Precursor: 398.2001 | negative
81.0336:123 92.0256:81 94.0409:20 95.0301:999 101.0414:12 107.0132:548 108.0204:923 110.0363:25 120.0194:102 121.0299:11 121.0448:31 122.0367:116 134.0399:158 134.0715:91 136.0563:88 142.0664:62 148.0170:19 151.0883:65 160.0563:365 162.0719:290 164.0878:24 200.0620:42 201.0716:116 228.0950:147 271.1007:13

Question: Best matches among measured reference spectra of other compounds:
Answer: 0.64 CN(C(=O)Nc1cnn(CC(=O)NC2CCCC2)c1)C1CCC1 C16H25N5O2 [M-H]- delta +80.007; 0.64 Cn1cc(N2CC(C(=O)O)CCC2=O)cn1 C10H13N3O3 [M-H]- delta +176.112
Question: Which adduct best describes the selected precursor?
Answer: [M-H]-
Question: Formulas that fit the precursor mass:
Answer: C21H26FN5O2 (+0.8 ppm), C13H27F6N5O2 (+1.2 ppm), C18H30FN5O2S (-7.6 ppm), C26H26FN3 (-9.3 ppm); 61 CHNOPSFCl formulas within 10 ppm
Question: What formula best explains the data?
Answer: C21H26FN5O2
Question: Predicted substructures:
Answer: amide, urea, benzene ring, pyrrolidine, pyrazole, aryl fluoride
Question: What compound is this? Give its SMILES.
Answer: O=C(Cn1cc(NC(=O)N2CCCC2c2ccc(F)cc2)cn1)NC1CCCC1
Question: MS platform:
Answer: Bruker timsTOF Pro 2
Question: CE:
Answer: 60 eV
Question: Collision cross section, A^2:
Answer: 200.1
